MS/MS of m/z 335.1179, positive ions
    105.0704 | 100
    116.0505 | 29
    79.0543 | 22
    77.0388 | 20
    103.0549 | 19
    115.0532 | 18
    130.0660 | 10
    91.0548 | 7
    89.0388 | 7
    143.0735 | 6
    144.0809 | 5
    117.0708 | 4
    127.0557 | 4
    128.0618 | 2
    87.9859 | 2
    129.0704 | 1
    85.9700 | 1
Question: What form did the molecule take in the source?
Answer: [M+H]+
Question: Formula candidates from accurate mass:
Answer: C11H21ClF2N2O5 (-0.2 ppm), C15H18N4O3S (+2.0 ppm), C13H20FN2O5P (+3.7 ppm), C15H21ClF2N2S (+7.2 ppm); 77 CHNOPSFCl formulas within 10 ppm
Question: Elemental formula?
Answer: C15H18N4O3S
Question: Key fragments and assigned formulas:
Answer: 105.0704 C8H9+; 103.0549 C8H7+; 91.0548 C7H7+; 79.0543 C6H7+; 77.0388 C6H5+
Question: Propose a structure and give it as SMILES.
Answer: c1cccc(C(C)Cc2nnc(SCC(=O)NC(=O)NC)o2)c1
Question: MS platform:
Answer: Bruker timsTOF Pro 2
Question: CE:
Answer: 60 eV
Question: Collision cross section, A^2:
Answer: 176.4
